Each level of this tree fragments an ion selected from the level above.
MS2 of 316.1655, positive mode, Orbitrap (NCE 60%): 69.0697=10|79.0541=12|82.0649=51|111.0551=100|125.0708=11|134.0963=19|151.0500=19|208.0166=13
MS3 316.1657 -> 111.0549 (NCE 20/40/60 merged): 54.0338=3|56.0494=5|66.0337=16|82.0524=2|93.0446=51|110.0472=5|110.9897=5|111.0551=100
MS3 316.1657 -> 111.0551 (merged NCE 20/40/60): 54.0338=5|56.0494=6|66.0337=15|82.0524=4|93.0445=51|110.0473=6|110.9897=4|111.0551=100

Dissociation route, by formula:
C17H22N3O3+ -(C12H15NO2)-> C5H7N2O+
C17H22N3O3+ -(C12H15NO2)-> C5H7N2O+
1. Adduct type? [M+H]+
2. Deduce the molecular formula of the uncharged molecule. C17H21N3O3
3. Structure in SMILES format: COc1ncccc1NC(=O)CC1(n2cccc2)CCOCC1
4. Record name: EiM08-38832
